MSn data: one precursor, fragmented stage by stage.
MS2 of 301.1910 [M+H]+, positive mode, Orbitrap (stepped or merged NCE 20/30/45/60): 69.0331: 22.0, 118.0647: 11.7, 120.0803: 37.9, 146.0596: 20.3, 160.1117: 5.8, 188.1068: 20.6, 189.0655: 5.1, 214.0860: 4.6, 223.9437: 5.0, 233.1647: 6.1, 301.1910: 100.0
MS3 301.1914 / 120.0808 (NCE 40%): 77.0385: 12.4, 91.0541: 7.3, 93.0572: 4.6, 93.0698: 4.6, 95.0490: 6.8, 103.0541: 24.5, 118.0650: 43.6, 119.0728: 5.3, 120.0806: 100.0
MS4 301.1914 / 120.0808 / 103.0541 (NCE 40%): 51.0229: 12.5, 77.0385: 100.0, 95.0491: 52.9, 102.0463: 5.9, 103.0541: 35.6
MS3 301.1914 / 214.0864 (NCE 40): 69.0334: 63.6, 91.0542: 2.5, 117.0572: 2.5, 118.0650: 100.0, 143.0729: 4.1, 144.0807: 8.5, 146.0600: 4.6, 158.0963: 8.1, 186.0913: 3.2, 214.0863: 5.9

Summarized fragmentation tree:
C18H25N2O2+, minus C10H15NO2 gives C8H10N+, minus H3N gives C8H7+
C18H25N2O2+, minus C5H13N gives C13H12NO2+
FORMULA	C18H24N2O2
SMILES	CC(C)CCNC(=O)c1cccc2c1CCN2C(=O)C1CC1
NAME	1-CYCLOPROPANECARBONYL-N-(3-METHYLBUTYL)-2,3-DIHYDRO-1H-INDOLE-4-CARBOXAMIDE
